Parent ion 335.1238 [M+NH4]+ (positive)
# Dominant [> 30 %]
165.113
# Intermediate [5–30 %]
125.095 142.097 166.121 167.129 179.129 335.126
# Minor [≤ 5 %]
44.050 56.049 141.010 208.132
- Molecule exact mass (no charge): 317.0908
- Neutral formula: C17H19NOS2
- Which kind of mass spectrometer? Orbitrap ID-X
- Which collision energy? 45% (normalized)
